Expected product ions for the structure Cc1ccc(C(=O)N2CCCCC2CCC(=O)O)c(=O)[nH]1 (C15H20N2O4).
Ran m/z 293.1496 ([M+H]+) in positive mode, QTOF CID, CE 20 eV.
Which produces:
"m/z","I(rel)","label"
"136.040","1.00","C7H6NO2+"
"140.107","0.09","C8H14NO+"
"158.118","0.29","C8H16NO2+"
"275.140","0.03","C15H19N2O3+"
"293.150","0.10","C15H21N2O4+"
CCS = 164.9
